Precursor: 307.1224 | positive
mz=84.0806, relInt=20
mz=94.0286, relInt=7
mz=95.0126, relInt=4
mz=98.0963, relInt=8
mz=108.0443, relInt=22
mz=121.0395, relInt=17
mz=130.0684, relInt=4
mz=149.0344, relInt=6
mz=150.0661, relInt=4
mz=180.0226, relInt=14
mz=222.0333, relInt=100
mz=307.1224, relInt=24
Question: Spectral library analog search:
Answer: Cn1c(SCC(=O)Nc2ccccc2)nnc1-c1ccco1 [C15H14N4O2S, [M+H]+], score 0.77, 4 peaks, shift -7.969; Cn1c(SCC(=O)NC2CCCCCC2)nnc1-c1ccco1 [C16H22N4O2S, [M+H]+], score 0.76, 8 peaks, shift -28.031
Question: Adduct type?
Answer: [M+H]+
Question: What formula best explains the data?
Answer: C14H18N4O2S
Question: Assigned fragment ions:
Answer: 222.0333 C9H8N3O2S+, 180.0226 C7H6N3OS+, 130.0684 C6H12NS+, 98.0963 C6H12N+, 84.0806 C5H10N+
Question: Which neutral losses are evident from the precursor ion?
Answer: C5H11N (piperidine) to 222.0333
Question: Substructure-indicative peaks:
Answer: 84.0806 = tetrahydropyridinium (piperidine type)
Question: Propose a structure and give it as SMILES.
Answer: N1(C(=O)CSc2nnc(-c3ccco3)n2C)CCCCC1
Question: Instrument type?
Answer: Orbitrap ID-X
Question: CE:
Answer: merged NCE 20/30/60
